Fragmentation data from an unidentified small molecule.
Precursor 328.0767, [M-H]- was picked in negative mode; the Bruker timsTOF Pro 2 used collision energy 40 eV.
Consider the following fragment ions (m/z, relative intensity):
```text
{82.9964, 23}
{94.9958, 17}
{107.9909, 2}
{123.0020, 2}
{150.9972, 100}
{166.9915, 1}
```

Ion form [M-H]-; neutral M computed as 328.0767 + 1.0073 = 329.0840.
Elemental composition C16H15N3O3S (+1.7 ppm, RDBE 11), picked from 70 formulas within 10 ppm.
Fragment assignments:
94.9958 C5H3S-, loss of C11H11N3O3
82.9964 C4H3S-, loss of C12H11N3O3
Each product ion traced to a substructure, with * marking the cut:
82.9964 *c1cccs1
This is N-{4-[4-(propan-2-yloxy)phenyl]-1,2,5-oxadiazol-3-yl}thiophene-2-carboxamide (C16H15N3O3S): CC(C)Oc1ccc(-c2nonc2NC(=O)c2cccs2)cc1
